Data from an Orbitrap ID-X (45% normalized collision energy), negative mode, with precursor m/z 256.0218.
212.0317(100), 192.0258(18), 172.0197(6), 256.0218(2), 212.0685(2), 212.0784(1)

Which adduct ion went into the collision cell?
[M-H]-
Exact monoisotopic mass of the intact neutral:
257.0300
Best-fit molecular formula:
C11H6F3NO3
Determine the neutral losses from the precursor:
CO2 (carbon dioxide) to 212.0317
Identify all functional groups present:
carboxylic acid; benzene ring; pyridine; trifluoromethyl
Write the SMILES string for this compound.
O=C(O)c1c[nH]c2c(C(F)(F)F)cccc2c1=O
